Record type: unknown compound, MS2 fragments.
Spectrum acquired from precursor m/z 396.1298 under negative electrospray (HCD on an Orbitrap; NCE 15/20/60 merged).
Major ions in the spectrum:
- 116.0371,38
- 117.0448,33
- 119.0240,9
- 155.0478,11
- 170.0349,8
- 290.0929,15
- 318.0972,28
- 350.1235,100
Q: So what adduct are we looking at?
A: [M+HCOO]-
Q: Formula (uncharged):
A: C18H17N5O3
Q: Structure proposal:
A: COC(=O)C(Cc1ccccc1)NC(=O)c1cccc(-n2cnnn2)c1
